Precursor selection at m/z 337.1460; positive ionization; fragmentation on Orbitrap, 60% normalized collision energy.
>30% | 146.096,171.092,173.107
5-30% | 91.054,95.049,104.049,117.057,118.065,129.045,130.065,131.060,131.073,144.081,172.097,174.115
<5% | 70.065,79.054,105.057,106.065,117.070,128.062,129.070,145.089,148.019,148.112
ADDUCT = [M+H]+
FORMULA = C19H17FN4O
PRECURSOR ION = C19H18FN4O+
FRAGMENTS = 173.107 C11H13N2+, 171.092 C11H11N2+, 146.096 C10H12N+, 118.065 C8H8N+, 104.049 C7H6N+
